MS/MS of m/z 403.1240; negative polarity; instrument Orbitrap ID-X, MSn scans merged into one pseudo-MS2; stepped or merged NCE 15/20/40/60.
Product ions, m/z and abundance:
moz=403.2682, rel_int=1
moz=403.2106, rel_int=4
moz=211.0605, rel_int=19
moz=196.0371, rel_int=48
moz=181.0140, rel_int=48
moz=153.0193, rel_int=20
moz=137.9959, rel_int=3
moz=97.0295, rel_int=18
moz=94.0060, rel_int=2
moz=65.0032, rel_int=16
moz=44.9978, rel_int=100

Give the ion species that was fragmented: [M+HCOO]-. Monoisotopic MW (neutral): 358.1264. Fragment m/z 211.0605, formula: C10H11O5-. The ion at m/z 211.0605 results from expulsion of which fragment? C7H12O6. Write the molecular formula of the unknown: C16H22O9. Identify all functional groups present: ester, alcohol, methoxy, glycoside, benzene ring. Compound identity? 3,5-Dimethoxy-4-[(alpha-L-rhamnopyranosyl)oxy]benzoic acid methyl ester. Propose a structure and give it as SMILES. COC(=O)c1cc(OC)c(OC2OC(C)C(O)C(O)C2O)c(OC)c1. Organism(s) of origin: Fagraea gracilipes.
